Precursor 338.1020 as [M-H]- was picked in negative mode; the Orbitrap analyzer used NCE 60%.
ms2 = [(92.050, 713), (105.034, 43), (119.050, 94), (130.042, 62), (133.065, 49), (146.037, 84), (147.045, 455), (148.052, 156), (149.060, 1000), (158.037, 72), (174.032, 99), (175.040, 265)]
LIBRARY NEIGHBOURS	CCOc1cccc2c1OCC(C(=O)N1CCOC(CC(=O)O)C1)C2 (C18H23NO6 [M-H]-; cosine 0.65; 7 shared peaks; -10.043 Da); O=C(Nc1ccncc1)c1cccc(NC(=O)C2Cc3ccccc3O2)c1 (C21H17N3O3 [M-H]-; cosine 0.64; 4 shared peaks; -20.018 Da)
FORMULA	C19H17NO5
FRAGMENTS	175.040 C10H7O3-; 149.060 C9H9O2-; 148.052 C9H8O2-; 147.045 C9H7O2-; 92.050 C6H6N-
GROUPS	carboxylic acid, amide, benzene ring
SMILES	O=C(O)c1ccc(NC(=O)C2CC2c2ccc3c(c2)OCCO3)cc1
